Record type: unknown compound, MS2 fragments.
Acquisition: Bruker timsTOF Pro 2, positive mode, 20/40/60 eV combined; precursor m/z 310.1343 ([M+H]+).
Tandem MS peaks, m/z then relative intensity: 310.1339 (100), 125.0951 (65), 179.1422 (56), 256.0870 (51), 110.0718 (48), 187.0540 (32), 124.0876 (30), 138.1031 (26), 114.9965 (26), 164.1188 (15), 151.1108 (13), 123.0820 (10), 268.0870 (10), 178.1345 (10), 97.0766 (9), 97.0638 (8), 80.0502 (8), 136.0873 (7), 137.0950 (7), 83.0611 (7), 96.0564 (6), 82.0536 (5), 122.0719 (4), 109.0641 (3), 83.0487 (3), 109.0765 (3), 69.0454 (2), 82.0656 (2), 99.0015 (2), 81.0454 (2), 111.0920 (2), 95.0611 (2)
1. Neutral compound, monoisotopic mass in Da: 309.1259
2. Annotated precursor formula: C13H20N5O2S+
3. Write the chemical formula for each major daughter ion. 268.0870 C10H14N5O2S+, 256.0870 C9H14N5O2S+, 187.0540 C7H11N2O2S+, 124.0876 C6H10N3+, 114.9965 C3H3N2OS+, 110.0718 C5H8N3+, 97.0766 C5H9N2+, 80.0502 C5H6N+
4. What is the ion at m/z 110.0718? C5H8N3+
5. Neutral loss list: C3H6 (propene) to 268.0870
6. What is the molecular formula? C13H19N5O2S
7. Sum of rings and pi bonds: 7
8. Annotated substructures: aniline nitrogen; sulfonamide; pyrazole
9. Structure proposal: CC(C)c1n[nH]cc1NS(=O)(=O)c1ccnn1C1CCC1
10. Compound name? 1-cyclobutyl-N-[3-(propan-2-yl)-1H-pyrazol-4-yl]-1H-pyrazole-5-sulfonamide
